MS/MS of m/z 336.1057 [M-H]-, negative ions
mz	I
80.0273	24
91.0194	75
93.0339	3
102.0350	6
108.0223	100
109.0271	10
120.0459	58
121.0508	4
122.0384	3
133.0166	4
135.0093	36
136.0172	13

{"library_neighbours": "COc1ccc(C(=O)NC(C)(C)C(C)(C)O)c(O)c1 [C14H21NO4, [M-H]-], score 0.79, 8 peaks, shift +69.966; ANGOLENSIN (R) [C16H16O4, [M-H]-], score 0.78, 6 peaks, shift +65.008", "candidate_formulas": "C8H19F3N5O4P (+0.9 ppm), C17H17F2NO4 (+1.2 ppm), C14H18F3NO5 (-2.2 ppm), C8H16F5N7S (+6.4 ppm); 63 CHNOPSFCl formulas within 10 ppm", "formula": "C17H17F2NO4", "fragments": "135.0093 C7H3O3-; 120.0459 C7H6NO-; 91.0194 C6H3O-", "smiles": "COc1ccc(C(=O)NC(C)c2ccc(OC(F)F)cc2)c(O)c1", "instrument": "Bruker timsTOF Pro 2", "collision_energy": "60 eV", "ccs": "183.1"}
